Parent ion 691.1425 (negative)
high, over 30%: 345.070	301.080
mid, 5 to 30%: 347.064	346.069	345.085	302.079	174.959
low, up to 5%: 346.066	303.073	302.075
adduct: [2M-H]-
formula: C14H19ClN2O4S
name: 1-(3-chlorobenzenesulfonyl)-5-(dimethylamino)piperidine-3-carboxylic acid
smiles: CN(C)C1CC(C(=O)O)CN(S(=O)(=O)c2cccc(Cl)c2)C1
instrument: Bruker timsTOF Pro 2
collision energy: 40 eV
ccs: 241.9
